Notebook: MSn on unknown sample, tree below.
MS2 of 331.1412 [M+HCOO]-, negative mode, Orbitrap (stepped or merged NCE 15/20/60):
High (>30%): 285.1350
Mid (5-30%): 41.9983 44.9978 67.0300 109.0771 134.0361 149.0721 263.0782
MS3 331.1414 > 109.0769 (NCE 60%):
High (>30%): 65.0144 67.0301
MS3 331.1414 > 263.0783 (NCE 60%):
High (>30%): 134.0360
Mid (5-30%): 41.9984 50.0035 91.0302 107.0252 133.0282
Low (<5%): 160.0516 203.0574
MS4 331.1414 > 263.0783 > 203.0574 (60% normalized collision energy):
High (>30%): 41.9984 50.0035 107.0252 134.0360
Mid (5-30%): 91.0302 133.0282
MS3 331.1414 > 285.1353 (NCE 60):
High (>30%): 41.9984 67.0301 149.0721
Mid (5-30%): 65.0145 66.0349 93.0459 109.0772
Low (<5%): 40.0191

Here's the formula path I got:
C16H19N4O4- -(C10H10N2O4)-> C6H9N2-
C16H19N4O4- -(CH2O2)-> C15H17N4O2-
Formula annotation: C15H18N4O2
Canonical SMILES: c1cc(C)c(NC(=O)c2cnn(C(C)C)c2)cc1C(N)=O
